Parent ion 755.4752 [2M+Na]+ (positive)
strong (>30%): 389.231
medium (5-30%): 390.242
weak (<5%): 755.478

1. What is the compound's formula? C22H30N4O
2. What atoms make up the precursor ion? C44H60N8NaO2+
3. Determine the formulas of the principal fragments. 389.231 C22H30N4NaO+
4. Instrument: Bruker timsTOF Pro 2
5. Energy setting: 20 eV
6. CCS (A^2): 276.2
